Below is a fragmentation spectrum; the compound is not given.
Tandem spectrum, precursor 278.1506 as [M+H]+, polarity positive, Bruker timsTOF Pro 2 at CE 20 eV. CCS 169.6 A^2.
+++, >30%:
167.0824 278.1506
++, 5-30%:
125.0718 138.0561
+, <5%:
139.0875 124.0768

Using [M+H]+, the arithmetic 278.1506 - 1.0073 gives 277.1433 Da for M.
We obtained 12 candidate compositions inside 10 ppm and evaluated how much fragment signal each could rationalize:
C11H20FN3O4 -1.7 ppm, 19%
C14H19N3O3 +2.5 ppm, 100%
C9H20ClN7O +5.5 ppm, 100%
C8H20N7O2P +6.2 ppm, 100%
Rather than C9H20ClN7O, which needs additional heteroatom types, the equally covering C14H19N3O3 is selected (+2.5 ppm, RDBE 7).
Product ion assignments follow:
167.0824 C8H11N2O2+, loss of C6H9NO
139.0875 C7H11N2O+, loss of C7H9NO2
138.0561 C7H8NO2+, loss of C7H12N2O
125.0718 C6H9N2O+, loss of C8H11NO2
Confirmed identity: 2-[5-(propan-2-yl)-1,2-oxazole-3-carbonyl]-octahydropyrrolo[1,2-a]pyrazin-6-one, C14H19N3O3, C(=O)(c1cc(C(C)C)on1)N1CCN2C(=O)CCC2C1
